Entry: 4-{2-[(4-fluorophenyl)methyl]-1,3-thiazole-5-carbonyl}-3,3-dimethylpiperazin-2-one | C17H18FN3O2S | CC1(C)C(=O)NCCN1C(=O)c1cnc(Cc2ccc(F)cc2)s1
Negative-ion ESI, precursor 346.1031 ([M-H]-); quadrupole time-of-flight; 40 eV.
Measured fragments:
         M/Z           RA        label
--------------------------------------
    134.0416         0.19
    134.0438         0.15
    192.0284         1.00    C10H7FNS-
    192.0332         0.18
